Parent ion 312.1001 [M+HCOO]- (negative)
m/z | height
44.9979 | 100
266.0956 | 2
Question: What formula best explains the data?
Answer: C12H14FN3O3
Question: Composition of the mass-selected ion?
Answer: C13H15FN3O5-
Question: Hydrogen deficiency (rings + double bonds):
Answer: 7
Question: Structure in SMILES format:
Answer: NC(=O)C1CCN(c2ccc([N+](=O)[O-])cc2F)CC1
Question: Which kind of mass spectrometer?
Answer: Orbitrap ID-X
Question: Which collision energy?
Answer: NCE 15%
